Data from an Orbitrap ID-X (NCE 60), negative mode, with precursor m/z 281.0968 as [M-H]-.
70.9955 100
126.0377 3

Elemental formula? C13H18N2O3S
Structure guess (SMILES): CCc1nc(C)c(C(=O)N2CCC(C)(C(=O)O)C2)s1
